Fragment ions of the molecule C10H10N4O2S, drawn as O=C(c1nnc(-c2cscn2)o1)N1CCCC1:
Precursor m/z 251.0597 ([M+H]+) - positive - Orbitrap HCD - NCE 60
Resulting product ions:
    55.0177 / 4 "C3H3O+"
    55.0540 / 100 "C4H7+"
    56.0129 / 20 "C2H2NO+"
    70.0649 / 4 "C4H8N+"
    98.0597 / 34 "C5H8NO+"
